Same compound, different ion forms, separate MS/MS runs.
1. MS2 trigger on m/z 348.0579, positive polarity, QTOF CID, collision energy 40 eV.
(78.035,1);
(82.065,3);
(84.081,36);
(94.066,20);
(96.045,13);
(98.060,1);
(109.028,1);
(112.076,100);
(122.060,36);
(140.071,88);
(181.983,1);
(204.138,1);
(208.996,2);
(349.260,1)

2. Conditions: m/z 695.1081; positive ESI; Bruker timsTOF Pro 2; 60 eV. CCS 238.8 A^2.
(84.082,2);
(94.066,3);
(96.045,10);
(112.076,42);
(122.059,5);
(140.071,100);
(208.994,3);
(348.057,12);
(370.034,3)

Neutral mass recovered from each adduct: 347.0506 from 348.0579 as [M+H]+, 347.0504 from 695.1081 as [2M+H]+.
Formula: C16H14ClN3O2S
Fragments: from the [2M+H]+ precursor, 112.076 C6H10NO+; 96.045 C5H6NO+
Name: 4-[3-(3-chloro-1-benzothiophen-2-yl)-1,2,4-oxadiazol-5-yl]-1-methylpiperidin-2-one
Smiles: CN1CCC(c2nc(-c3sc4ccccc4c3Cl)no2)CC1=O
